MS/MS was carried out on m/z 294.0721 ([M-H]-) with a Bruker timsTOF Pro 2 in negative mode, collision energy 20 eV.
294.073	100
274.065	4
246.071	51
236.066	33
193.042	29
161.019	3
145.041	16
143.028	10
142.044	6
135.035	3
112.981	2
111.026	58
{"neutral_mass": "295.0791", "formula": "C13H14FN3O2S", "rdbe": "8", "smiles": "CC(C)c1nnc(NC(=O)COc2ccccc2F)s1"}
